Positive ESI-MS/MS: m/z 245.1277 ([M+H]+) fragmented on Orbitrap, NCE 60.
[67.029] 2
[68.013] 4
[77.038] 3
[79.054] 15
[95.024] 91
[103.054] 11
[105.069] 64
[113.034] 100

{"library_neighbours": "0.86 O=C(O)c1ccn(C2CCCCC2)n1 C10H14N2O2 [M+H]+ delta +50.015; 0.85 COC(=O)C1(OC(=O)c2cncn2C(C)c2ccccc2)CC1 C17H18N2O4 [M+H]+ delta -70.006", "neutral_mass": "244.1212", "candidate_formulas": "C9H17ClN6 (+0.4 ppm), C9H16F4N2O (+2.2 ppm), C14H16N2O2 (-3.1 ppm), C7H13FN8O (+3.2 ppm), C6H18ClFN6O (-4.3 ppm); 6 CHNOPSFCl formulas within 5 ppm", "formula": "C14H16N2O2", "fragments": "113.034 C4H5N2O2+, 105.069 C8H9+, 103.054 C8H7+, 95.024 C4H3N2O+, 79.054 C6H7+, 77.038 C6H5+", "rdbe": "8", "class": "Organoheterocyclic compounds > Azoles > Imidazoles", "smiles": "CCOC(=O)c1cncn1C(C)c1ccccc1", "name": "Etomidate"}
